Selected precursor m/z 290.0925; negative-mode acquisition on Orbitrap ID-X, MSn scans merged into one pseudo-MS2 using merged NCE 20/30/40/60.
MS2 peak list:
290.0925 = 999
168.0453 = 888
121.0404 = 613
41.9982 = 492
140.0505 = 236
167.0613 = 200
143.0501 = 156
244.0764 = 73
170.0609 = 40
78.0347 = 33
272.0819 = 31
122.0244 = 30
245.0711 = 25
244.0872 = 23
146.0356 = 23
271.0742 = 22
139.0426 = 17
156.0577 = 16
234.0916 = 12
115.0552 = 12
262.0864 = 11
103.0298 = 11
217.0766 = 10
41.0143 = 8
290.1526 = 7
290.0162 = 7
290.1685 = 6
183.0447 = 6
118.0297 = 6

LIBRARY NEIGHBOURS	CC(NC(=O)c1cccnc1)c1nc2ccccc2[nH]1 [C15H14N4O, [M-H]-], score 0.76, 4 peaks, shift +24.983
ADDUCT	[M-H]-
CANDIDATE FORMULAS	C12H13F4N3O (+1.0 ppm), C9H17N5O4S (-1.2 ppm), C17H13N3O2 (-3.4 ppm), C11H18ClN3O4 (+4.1 ppm), C10H18N3O5P (+4.7 ppm); 18 CHNOPSFCl formulas within 5 ppm
FORMULA	C17H13N3O2
FRAGMENTS	170.0609 C11H8NO-; 168.0453 C11H6NO-; 167.0613 C11H7N2-; 143.0501 C10H7O-; 140.0505 C10H6N-; 121.0404 C6H5N2O-; 78.0347 C5H4N-; 41.9982 CNO-
DIAGNOSTIC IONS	41.9982 = cyanate
CLASS	Naphthalenes / Naphthols and derivatives
SMILES	O=C(NN=Cc1c(O)ccc2ccccc12)c1ccncc1
